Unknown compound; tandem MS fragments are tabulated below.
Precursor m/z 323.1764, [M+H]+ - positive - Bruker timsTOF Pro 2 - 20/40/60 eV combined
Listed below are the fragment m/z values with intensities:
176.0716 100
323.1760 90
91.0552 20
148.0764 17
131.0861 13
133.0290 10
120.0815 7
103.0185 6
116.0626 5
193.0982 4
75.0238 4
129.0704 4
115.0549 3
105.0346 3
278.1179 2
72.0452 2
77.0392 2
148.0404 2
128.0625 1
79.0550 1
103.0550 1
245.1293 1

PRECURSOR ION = C20H23N2O2+
FORMULA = C20H22N2O2
RDBE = 11
SMILES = CN(C)C(=O)c1cccc(C(=O)N2CCCC2c2ccccc2)c1
